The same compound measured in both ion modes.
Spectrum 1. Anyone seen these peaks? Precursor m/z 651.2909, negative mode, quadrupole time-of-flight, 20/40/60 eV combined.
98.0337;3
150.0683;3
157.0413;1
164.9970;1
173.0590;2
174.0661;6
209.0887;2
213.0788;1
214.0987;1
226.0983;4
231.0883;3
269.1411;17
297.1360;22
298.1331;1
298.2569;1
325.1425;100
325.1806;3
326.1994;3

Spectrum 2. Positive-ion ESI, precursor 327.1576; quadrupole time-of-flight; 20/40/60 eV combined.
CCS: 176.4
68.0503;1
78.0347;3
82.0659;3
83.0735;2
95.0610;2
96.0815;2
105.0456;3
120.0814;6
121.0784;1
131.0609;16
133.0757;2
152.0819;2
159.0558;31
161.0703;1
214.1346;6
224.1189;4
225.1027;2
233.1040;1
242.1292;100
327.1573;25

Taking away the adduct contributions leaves 326.1491 from 651.2909 as [2M-H]-; 326.1503 from 327.1576 as [M+H]+.
FORMULA: C16H18N6O2
FRAGMENTS: from the [2M-H]- precursor, 325.1425 C16H17N6O2-, 226.0983 C13H12N3O-, 174.0661 C9H8N3O-
SMILES: O=c1nc(C2CCCCN2Cc2cc(=O)n3ccccc3n2)[nH][nH]1
